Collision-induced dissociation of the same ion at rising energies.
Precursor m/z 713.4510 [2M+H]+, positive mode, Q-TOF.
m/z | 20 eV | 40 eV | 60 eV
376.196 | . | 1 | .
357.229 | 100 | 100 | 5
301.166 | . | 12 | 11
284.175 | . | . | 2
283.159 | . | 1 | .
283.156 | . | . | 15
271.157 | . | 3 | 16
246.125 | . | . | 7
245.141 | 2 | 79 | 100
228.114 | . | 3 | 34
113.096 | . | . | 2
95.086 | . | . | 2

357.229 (C20H29N4O2+) dominates at low energy and 245.141 (C13H17N4O+) at high energy.
fragments: 357.229 C20H29N4O2+; 301.166 C16H21N4O2+; 283.156 C16H19N4O+; 271.157 C15H19N4O+; 245.141 C13H17N4O+; 228.114 C13H14N3O+
formula: C20H28N4O2
smiles: Cc1nc(C(=O)NC2CCOC(C)(C)C2)nn1-c1ccccc1C(C)C
